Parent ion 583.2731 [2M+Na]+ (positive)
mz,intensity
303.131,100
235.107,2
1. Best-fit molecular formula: C14H20N2O4
2. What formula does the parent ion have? C28H40N4NaO8+
3. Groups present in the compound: ester; amide
4. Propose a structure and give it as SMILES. CCOC(=O)C1(C(=O)NCc2cc(C)on2)CCCC1
5. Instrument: Bruker timsTOF Pro 2
6. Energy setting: 20/40/60 eV combined
7. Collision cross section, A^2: 239.6
